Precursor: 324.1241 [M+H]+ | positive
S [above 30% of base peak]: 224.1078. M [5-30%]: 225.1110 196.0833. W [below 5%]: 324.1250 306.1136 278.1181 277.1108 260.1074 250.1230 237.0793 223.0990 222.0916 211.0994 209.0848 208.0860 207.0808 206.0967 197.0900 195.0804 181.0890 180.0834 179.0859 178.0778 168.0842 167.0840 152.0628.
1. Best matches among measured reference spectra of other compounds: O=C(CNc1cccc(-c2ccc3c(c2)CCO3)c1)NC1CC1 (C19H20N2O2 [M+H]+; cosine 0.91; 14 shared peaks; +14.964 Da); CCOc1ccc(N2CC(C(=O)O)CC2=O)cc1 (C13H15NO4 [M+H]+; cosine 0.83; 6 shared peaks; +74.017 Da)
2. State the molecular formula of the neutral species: C19H17NO4
3. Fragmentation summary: 237.0793 C15H11NO2+, 224.1078 C15H14NO+, 211.0994 C14H13NO+
4. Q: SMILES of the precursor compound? O=C(O)C1CC(=O)N(c2cccc(-c3ccc4c(c3)CCO4)c2)C1
5. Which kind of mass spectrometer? Bruker timsTOF Pro 2
6. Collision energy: 40 eV
7. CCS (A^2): 184.3
